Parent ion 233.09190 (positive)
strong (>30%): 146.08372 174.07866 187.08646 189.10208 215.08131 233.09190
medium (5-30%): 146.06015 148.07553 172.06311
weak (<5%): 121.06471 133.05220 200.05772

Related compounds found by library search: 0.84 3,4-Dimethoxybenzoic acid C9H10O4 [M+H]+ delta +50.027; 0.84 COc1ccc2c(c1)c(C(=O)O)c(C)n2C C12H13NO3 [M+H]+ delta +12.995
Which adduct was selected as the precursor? [M+H]+
What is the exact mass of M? 232.0848
Candidate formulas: C12H12N2O3 (-0.7 ppm), C8H16F3O2P (+2.7 ppm), C7H13ClN6O (+3.0 ppm), C6H13N6O2P (+3.7 ppm), C7H12F4N2O2 (+4.9 ppm); 8 CHNOPSFCl formulas within 5 ppm
Give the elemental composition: C12H12N2O3
Key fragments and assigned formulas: 215.08131 C12H11N2O2+, 189.10208 C11H13N2O+, 174.07866 C10H10N2O+
Determine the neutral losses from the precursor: H2O (water) to 215.08131, CO2 (carbon dioxide) to 189.10208
Structure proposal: COc1ccc(-n2nc(C(=O)O)cc2C)cc1
Known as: 1-(4-methoxyphenyl)-5-methyl-1H-pyrazole-3-carboxylic acid
MS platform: Orbitrap ID-X
Energy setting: NCE 30%
